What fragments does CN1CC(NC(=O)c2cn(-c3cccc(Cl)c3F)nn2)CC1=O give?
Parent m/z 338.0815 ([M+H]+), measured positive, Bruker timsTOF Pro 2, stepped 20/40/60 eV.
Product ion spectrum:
98.060:100[C5H8NO+] 99.058:14 135.049:7 170.018:7 195.997:16 213.023:6 268.065:14 338.082:9[C14H14ClFN5O2+]
CCS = 182.4
